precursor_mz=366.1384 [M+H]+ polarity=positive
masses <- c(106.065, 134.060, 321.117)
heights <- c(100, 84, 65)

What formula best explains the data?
C19H19N5OS
Main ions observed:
321.117 C18H17N4S+, 134.060 C8H8NO+, 106.065 C7H8N+
What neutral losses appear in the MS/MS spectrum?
CH3NO (formamide (or NH3 + CO)) to 321.117
Which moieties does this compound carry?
amide; nitrile; thioether; benzene ring; pyridine
Identify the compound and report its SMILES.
c1(SC(C(N)=O)c2ccccc2)nc(N(C)C)c(C#N)c(CC)c1C#N
MS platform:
Orbitrap ID-X
Which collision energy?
30% (normalized)
